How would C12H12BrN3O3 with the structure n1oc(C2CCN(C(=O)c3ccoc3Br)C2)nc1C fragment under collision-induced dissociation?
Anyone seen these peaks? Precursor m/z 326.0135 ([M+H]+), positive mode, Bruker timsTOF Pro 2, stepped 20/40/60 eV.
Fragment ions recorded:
strong (>30%): 172.9239 [C5H2BrO2+]
medium (5-30%): 106.9131 116.9340 [C3H2Br+] 130.9132 326.0141 [C12H13BrN3O3+]
Collision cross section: 159.4
